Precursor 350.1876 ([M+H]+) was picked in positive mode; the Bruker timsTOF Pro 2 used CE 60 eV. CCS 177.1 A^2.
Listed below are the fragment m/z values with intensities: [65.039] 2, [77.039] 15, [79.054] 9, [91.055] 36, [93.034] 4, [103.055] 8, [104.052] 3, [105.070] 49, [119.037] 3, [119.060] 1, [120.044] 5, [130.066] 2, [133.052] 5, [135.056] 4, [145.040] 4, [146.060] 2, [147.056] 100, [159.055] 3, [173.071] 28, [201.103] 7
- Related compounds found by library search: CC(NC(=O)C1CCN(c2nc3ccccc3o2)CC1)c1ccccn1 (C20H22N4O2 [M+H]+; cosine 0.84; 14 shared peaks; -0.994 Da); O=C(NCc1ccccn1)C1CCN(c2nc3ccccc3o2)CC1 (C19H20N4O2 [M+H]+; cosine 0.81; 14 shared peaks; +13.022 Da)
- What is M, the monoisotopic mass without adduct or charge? 349.1790
- Formula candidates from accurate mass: C10H26ClF2N7O2 (-0.4 ppm), C14H23N9S (+1.7 ppm), C15H28ClF4NO (+2.2 ppm), C21H23N3O2 (+3.7 ppm); 38 CHNOPSFCl formulas within 10 ppm
- Neutral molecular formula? C21H23N3O2
- What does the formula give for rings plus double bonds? 12
- State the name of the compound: N-[1-(1,3-benzoxazol-2-yl)piperidin-4-yl]-3-phenylpropanamide
- Can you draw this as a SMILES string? O=C(CCc1ccccc1)NC1CCN(c2nc3ccccc3o2)CC1
